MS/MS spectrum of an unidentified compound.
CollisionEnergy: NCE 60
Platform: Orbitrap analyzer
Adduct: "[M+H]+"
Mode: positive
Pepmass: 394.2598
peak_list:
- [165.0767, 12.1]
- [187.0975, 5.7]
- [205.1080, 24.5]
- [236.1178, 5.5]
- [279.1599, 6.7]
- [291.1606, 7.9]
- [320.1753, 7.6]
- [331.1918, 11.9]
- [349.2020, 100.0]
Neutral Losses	C2H7N (dimethylamine or ethylamine) to 349.2020
Formula	C23H31N5O
Rdbe	11
Groups	alcohol; tertiary amine; benzene ring; pyrrolidine; pyrimidine
Smiles	CN(C)CC1CC(O)CN1c1cc(N2CCC(=Cc3ccccc3)CC2)ncn1
